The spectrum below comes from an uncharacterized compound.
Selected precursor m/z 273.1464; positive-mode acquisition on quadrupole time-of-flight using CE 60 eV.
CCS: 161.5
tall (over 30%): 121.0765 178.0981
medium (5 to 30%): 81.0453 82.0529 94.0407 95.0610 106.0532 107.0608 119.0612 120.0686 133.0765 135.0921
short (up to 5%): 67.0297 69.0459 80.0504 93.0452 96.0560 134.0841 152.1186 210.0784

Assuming [M+H]+, what neutral mass results? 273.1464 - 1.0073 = 272.1391 Da.
Within 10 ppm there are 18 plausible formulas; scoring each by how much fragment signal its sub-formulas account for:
C13H16N6O +2.1 ppm, 98%
C10H17FN6O2 -2.1 ppm, 98%
C13H24N2S2 +3.8 ppm, 67%
C11H21N4O2P -4.0 ppm, 99%
C12H21ClN4O -4.6 ppm, 74%
Tied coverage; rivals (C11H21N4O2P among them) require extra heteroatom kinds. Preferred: C13H16N6O, +2.1 ppm, RDBE 9.
With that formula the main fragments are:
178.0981 C9H12N3O+, loss of C4H5N3
135.0921 C8H11N2+, loss of C5H6N4O
121.0765 C7H9N2+, loss of C6H8N4O
119.0612 C7H7N2+, loss of C6H10N4O
107.0608 C6H7N2+, loss of C7H10N4O
94.0407 C4H4N3+, loss of C9H13N3O
81.0453 C4H5N2+, loss of C9H12N4O
Likely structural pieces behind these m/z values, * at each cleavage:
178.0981 *C(=O)NCC1CCn2ccnc2C1
135.0921 *CC1CCn2ccnc2C1
121.0765 *C1CCn2ccnc2C1
119.0612 *C1CCn2ccnc2C1
The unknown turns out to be 3-amino-N-({5H,6H,7H,8H-imidazo[1,2-a]pyridin-7-yl}methyl)pyrazine-2-carboxamide; its formula is C13H16N6O and its SMILES is Nc1nccnc1C(=O)NCC1CCn2ccnc2C1.
